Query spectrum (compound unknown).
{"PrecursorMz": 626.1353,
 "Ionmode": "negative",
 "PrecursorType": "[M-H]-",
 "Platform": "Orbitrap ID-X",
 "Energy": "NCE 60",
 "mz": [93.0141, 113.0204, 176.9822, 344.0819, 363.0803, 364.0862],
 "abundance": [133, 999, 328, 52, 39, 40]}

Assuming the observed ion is [M-H]-, M is 626.1353 + 1.0073 = 627.1426 Da.
Mass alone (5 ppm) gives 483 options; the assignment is C29H27F2N5O5S2, error +0.7 ppm, RDBE 18.
Proposed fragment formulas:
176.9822 C6H3F2O2S-, loss of C23H23N5O3S
93.0141 C6H2F-, loss of C23H24FN5O5S2
Q: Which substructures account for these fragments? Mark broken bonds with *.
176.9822 *S(=O)(=O)c1ccc(F)cc1F
Structure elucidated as COc1ncc(-c2ccc3nccc(C#CCN4CCN(S(C)(=O)=O)CC4)c3c2)cc1NS(=O)(=O)c1ccc(F)cc1F; its formula is C29H27F2N5O5S2.
